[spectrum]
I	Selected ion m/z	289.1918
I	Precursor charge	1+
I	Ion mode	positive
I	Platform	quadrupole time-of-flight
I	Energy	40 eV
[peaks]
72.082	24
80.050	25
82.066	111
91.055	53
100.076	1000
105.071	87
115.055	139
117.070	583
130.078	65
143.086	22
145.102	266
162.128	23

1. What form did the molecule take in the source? [M+H]+
2. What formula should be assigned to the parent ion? C17H25N2O2+
3. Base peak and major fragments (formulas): 145.102 C11H13+, 117.070 C9H9+, 100.076 C5H10NO+
4. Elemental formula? C17H24N2O2
5. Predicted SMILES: Cc1ccccc1C1(CNC(=O)C2NCCOC2C)CC1
6. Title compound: (2R,3S)-2-methyl-N-{[1-(2-methylphenyl)cyclopropyl]methyl}morpholine-3-carboxamide
